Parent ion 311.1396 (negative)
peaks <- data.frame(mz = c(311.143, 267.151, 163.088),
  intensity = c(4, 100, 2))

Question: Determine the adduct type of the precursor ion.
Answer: [M-H]-
Question: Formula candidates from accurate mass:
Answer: C18H20N2O3 (-1.7 ppm), C15H21FN2O4 (-5.3 ppm), C17H25ClO3 (-7.5 ppm), C15H30Cl2S (+7.5 ppm), C19H18F2N2 (+9.8 ppm); 37 CHNOPSFCl formulas within 10 ppm
Question: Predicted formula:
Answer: C18H20N2O3
Question: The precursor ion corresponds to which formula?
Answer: C18H19N2O3-
Question: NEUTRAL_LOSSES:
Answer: CO2 (carbon dioxide) to 267.151
Question: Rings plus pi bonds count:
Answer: 10
Question: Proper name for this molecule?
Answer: 1-methyl-5-(2-methyl-4-phenylpyrrolidine-1-carbonyl)-1H-pyrrole-2-carboxylic acid
Question: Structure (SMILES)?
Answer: CC1CC(c2ccccc2)CN1C(=O)c1ccc(C(=O)O)n1C
Question: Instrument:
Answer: Bruker timsTOF Pro 2
Question: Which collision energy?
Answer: 20 eV
Question: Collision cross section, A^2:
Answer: 188.9
